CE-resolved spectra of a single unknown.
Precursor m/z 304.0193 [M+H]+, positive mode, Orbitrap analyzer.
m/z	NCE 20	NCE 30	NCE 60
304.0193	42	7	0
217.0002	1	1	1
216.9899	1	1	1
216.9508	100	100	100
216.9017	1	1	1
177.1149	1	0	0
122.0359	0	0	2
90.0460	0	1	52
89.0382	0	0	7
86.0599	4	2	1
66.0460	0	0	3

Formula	C11H14INO
Smiles	Ic1ccc(CN2CCOCC2)cc1
Name	4-(4-Iodobenzyl)morpholine
